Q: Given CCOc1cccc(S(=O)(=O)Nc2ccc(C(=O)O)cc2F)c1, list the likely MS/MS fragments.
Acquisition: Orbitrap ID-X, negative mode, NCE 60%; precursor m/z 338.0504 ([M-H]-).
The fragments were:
major: [153.0580 181.0529]
moderate: [63.9620 [O2S-] 92.0264 [C6H4O-] 93.0342 [C6H5O-] 109.0329 110.0408 [C6H5FN-] 123.9985 [C6H4OS-] 125.0280 139.9935 [C6H4O2S-] 153.0227 180.0452 184.0399 185.0273 [C8H9O3S-] 200.0513 245.0149 [C12H7NO3S-]]
